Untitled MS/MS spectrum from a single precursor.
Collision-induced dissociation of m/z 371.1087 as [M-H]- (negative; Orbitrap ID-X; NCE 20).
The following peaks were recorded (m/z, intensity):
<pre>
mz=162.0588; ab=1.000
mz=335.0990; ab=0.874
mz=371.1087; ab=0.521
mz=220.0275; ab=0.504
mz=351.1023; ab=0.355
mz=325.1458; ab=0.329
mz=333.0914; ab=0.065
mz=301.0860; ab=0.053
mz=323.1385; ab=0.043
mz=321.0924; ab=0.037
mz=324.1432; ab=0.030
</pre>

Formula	C16H19ClF2N4O2
Smiles	Cn1c(CNC(=O)N2CCC(F)(F)C(CO)C2)nc2cccc(Cl)c21
Name	N-[(7-chloro-1-methyl-1H-1,3-benzodiazol-2-yl)methyl]-4,4-difluoro-3-(hydroxymethyl)piperidine-1-carboxamide
